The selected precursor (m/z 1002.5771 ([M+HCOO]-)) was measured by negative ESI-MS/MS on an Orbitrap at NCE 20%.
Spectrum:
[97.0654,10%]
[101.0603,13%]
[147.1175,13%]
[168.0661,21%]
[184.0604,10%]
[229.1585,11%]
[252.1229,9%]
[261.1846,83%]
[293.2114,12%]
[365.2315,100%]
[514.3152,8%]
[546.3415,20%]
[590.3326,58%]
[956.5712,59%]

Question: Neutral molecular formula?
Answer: C53H83NO14
Question: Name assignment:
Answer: 001, RAD
Question: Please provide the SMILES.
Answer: COC1CC2CCC(C)C(O)(O2)C(=O)C(=O)N2CCCCC2C(=O)OC(C(C)CC2CCC(OCCO)C(OC)C2)CC(=O)C(C)C=C(C)C(O)C(OC)C(=O)C(C)CC(C)C=CC=CC=C1C
